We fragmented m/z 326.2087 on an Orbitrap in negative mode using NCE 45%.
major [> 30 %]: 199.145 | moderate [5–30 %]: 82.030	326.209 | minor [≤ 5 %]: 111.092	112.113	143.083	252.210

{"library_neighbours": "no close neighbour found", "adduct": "[M-H]-", "candidate_formulas": "C16H29N3O4 (+0.5 ppm), C14H31F2N3OS (+1.2 ppm), C13H30FN3O5 (-3.0 ppm), C17H25N7 (-3.6 ppm); 9 CHNOPSFCl formulas within 5 ppm", "formula": "C16H29N3O4", "fragments": "199.145 C10H19N2O2-, 112.113 C7H14N-, 82.030 C4H4NO-", "groups": "carboxylic acid; amide; tertiary amine; piperazine; morpholine", "smiles": "CC(C)CC(C(=O)O)N1CCN(C(=O)CN2CCOCC2)CC1"}
